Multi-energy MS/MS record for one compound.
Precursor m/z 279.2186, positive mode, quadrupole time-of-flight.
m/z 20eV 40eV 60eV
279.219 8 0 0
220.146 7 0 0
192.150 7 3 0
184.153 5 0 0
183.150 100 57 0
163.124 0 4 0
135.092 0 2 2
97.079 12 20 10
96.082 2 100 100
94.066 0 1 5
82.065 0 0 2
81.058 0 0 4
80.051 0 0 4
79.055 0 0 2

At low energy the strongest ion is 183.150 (C10H19N2O+), but at high energy 96.082 (C6H10N+) outgrows it.
Question: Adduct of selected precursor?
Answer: [M+H]+
Question: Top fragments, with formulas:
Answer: 183.150 C10H19N2O+, 96.082 C6H10N+
Question: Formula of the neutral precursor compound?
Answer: C15H26N4O
Question: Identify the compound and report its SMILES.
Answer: CCCNC(=O)CN1CCCCC1c1nccn1CC
